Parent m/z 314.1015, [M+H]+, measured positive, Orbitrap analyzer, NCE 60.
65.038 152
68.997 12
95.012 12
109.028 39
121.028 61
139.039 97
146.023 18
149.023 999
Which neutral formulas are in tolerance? C9H16F5NO5 (-2.0 ppm), C17H15NO5 (-2.6 ppm), C6H16F4N5O3P (+4.9 ppm); 24 CHNOPSFCl formulas within 5 ppm. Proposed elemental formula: C17H15NO5. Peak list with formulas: 149.023 C8H5O3+; 121.028 C7H5O2+; 109.028 C6H5O2+; 65.038 C5H5+. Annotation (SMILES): CCOC(=O)c1ccccc1NC(=O)c1ccc2c(c1)OCO2.
